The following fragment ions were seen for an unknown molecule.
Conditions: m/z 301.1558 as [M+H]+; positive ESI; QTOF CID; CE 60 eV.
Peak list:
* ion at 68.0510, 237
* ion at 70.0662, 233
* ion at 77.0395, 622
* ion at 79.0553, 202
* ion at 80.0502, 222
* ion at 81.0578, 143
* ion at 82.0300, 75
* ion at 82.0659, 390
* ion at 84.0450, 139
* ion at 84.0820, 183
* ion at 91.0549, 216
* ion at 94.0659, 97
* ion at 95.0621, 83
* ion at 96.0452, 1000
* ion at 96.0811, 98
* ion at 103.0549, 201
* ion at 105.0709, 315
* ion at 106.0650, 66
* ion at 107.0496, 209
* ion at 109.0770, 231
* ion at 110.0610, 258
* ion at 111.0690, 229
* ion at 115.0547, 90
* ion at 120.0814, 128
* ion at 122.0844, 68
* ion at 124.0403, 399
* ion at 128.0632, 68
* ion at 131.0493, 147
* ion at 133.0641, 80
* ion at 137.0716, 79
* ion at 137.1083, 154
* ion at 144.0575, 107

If [M+H]+ is correct, the neutral compound is 301.1558 - 1.0073 = 300.1485 Da.
With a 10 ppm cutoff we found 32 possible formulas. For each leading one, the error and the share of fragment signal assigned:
C17H20N2O3 +3.8 ppm, 94%
C12H21ClN6O +6.6 ppm, 91%
C11H21N6O2P +7.2 ppm, 96%
C10H17FN8O2 +8.9 ppm, 96%
Candidate C17H20N2O3 preferred (+3.8 ppm, RDBE 9); candidates such as C11H21N6O2P achieve the same coverage only with more heteroatom kinds.
Main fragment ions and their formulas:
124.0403 C6H6NO2+, loss of C11H15NO
110.0610 C6H8NO+, loss of C11H13NO2
105.0709 C8H9+, loss of C9H12N2O3
96.0452 C5H6NO+, loss of C12H15NO2
82.0659 C5H8N+, loss of C12H13NO3
77.0395 C6H5+, loss of C11H16N2O3; phenyl
68.0510 C4H6N+, loss of C13H15NO3
Taken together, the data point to Cc1nc(C)c(C(=O)N2CCCC2COc2ccccc2)o1 (C17H20N2O3).
